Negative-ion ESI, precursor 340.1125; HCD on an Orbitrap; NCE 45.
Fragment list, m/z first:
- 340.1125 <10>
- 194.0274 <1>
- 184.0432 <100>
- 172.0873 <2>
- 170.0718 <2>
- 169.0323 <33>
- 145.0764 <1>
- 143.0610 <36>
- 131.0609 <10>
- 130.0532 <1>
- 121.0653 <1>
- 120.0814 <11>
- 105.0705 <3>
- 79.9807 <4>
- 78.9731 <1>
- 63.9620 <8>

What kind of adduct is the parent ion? [M-H]-. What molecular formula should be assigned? C18H19N3O2S. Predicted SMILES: Cc1ccc(C)c(S(=O)(=O)N2CC(c3nc4ccccc4[nH]3)C2)c1.
